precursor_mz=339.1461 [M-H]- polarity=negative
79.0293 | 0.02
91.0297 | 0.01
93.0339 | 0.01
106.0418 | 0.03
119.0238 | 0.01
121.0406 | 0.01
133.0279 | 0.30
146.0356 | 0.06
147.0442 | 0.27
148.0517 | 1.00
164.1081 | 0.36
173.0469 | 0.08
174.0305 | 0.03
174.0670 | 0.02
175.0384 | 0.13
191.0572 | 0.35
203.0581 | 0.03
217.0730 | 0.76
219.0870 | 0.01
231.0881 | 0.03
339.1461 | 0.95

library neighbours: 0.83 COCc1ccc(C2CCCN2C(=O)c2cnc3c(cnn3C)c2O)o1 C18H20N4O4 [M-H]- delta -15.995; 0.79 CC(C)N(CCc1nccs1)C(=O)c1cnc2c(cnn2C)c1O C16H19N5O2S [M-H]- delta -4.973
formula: C18H20N4O3
fragments: 217.0730 C10H9N4O2-, 164.1081 C10H14NO-, 148.0517 C7H6N3O-
rdbe: 11
smiles: CC(CCc1ccc(O)cc1)NC(=O)c1cnc2c(cnn2C)c1O
name: 4-hydroxy-N-[4-(4-hydroxyphenyl)butan-2-yl]-1-methyl-1H-pyrazolo[3,4-b]pyridine-5-carboxamide
instrument: Bruker timsTOF Pro 2
collision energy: 40 eV
ccs: 186.3
